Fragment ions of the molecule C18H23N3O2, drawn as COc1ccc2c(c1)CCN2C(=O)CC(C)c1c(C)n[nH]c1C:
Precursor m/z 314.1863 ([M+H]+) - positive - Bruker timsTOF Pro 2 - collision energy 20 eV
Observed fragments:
- large [>30%]: 123.0922 [C7H11N2+] 165.1029 [C9H13N2O+] 314.1863 [C18H24N3O2+]
- medium [5-30%]: 150.0918 [C9H12NO+]
- small [<5%]: 192.1029 [C11H14NO2+]
CCS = 183.1
